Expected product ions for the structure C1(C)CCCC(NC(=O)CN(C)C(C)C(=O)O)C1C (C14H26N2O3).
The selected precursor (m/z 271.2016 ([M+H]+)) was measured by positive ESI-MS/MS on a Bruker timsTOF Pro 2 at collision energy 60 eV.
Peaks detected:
strong (>30%): 88.077
medium (5-30%): 70.066 116.072
